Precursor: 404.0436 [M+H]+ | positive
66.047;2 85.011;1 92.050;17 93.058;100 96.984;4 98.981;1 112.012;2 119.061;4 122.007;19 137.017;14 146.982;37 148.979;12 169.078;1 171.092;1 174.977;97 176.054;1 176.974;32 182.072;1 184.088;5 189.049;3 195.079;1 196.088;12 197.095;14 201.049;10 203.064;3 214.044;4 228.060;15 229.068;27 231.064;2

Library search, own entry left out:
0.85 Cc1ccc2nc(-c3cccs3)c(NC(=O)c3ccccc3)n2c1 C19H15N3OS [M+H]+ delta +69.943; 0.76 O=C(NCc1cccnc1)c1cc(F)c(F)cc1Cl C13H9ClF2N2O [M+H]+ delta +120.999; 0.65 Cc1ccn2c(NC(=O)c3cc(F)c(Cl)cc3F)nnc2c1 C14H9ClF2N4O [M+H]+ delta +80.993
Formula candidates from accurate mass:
C13H12Cl2FN7O3 (+0.1 ppm), C13H10N9O3PS (-0.4 ppm), C19H12ClF2N3OS (+1.4 ppm), C9H20F2NO8PS2 (+6.8 ppm), C12H11FN5O8P (+8.4 ppm); 229 CHNOPSFCl formulas within 10 ppm
Which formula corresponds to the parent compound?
C19H12ClF2N3OS
Any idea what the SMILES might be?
Cc1ccn2c(NC(=O)c3cc(F)c(F)cc3Cl)c(-c3cccs3)nc2c1
Any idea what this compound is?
2-chloro-4,5-difluoro-N-[7-methyl-2-(thiophen-2-yl)imidazo[1,2-a]pyridin-3-yl]benzamide
MS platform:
Bruker timsTOF Pro 2
Energy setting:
60 eV
Collision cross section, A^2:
189.4
